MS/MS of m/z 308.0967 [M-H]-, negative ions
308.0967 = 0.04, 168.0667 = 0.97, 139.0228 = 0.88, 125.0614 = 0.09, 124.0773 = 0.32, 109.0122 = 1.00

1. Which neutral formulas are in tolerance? C15H19NO4S (+1.6 ppm), C18H16ClN3 (+2.3 ppm), C10H14F3N5O3 (-2.9 ppm), C13H18F3NO2S (+9.5 ppm); 42 CHNOPSFCl formulas within 10 ppm
2. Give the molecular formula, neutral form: C15H19NO4S
3. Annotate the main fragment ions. 168.0667 C8H10NO3-, 139.0228 C7H7OS-, 125.0614 C7H9O2-, 124.0773 C7H10NO-, 109.0122 C6H5S-
4. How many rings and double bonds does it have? 7
5. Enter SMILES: O=C(NC1CCC(C(=O)O)CC1)c1cc2c(s1)CCOC2
6. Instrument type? Bruker timsTOF Pro 2
7. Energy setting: 40 eV
8. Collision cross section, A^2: 178.8
